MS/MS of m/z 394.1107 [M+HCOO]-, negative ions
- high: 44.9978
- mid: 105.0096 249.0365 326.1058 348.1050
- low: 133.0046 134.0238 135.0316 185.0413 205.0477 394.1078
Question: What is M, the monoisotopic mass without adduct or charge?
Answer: 349.1126
Question: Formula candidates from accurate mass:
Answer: C18H17F2NO4 (-0.2 ppm), C11H25FNO6PS (+0.2 ppm), C16H20ClN5S (-0.9 ppm), C14H24NO5PS (+3.5 ppm), C13H26ClF2NOS2 (+3.6 ppm); 44 CHNOPSFCl formulas within 5 ppm
Question: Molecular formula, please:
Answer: C18H17F2NO4
Question: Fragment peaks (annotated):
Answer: 348.1050 C18H16F2NO4-
Question: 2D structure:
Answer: O=C(c1cc(F)c(Oc2ccccc2)c(F)c1)N1CC(O)CC1CO
Question: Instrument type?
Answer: Orbitrap ID-X
Question: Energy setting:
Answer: NCE 15/20/60 merged
